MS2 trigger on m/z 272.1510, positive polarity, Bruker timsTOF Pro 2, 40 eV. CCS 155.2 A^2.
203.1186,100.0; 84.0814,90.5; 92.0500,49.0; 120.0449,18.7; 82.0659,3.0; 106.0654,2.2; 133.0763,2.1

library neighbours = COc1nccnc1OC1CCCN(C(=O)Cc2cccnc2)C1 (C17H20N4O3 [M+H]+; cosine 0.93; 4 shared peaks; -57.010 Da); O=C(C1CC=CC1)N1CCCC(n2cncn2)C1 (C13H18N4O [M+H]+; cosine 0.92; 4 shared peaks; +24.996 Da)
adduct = [M+H]+
candidate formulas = C14H17N5O (+1.5 ppm), C12H22N3O2P (-4.6 ppm), C9H23FN3O3P (-8.8 ppm); 14 CHNOPSFCl formulas within 10 ppm
formula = C14H17N5O
precursor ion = C14H18N5O+
fragments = 203.1186 C12H15N2O+, 120.0449 C7H6NO+, 92.0500 C6H6N+, 84.0814 C5H10N+, 82.0659 C5H8N+
name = 2-(pyridin-3-yl)-1-[(2S)-2-[(1H-1,2,3-triazol-1-yl)methyl]pyrrolidin-1-yl]ethan-1-one
smiles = O=C(Cc1cccnc1)N1CCCC1Cn1ccnn1
